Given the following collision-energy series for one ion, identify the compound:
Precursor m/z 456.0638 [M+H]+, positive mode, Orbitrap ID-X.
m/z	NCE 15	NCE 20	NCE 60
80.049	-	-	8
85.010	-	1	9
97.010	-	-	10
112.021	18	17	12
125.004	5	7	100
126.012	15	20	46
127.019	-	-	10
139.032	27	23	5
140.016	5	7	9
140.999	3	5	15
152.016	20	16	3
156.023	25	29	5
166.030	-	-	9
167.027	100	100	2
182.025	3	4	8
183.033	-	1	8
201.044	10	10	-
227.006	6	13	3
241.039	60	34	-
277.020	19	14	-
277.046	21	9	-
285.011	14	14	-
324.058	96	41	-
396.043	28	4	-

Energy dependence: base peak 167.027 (C7H7N2OS+) at low CE -> 125.004 (C4H3N3S+) at high CE.
What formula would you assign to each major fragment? 396.043 C14H14N5O5S2+, 324.058 C12H14N5O2S2+, 285.011 C9H9N4O3S2+, 241.039 C8H9N4O3S+, 227.006 C7H7N4OS2+, 167.027 C7H7N2OS+, 156.023 C5H6N3OS+, 152.016 C7H6NOS+. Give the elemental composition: C16H17N5O7S2. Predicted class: Beta lactams. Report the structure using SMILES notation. CON=C(C(=O)NC1C(=O)N2C(C(=O)O)=C(COC(C)=O)CSC12)c1csc(N)n1. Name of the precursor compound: cefotaxime.
